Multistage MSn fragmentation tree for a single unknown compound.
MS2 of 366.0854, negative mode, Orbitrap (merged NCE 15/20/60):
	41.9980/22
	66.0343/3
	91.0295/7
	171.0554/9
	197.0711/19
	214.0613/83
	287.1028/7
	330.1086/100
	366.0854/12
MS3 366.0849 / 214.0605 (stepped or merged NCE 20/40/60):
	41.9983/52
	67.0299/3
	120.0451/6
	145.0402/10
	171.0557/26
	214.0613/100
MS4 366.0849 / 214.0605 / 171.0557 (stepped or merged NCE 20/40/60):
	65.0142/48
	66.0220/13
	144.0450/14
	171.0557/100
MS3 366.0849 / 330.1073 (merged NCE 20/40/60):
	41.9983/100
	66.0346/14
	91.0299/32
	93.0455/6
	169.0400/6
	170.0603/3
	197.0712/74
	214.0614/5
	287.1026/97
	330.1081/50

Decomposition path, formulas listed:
C16H17ClN3O5-, minus ClH gives C16H16N3O5-
- What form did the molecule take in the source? [M+Cl]-
- Which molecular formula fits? C16H17N3O5
- Suggested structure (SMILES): O=C(Nc1ccn(C2CC(O)C(CO)O2)c(=O)n1)c1ccccc1
- Library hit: N4-Benzoyl-2'-deoxycytidine
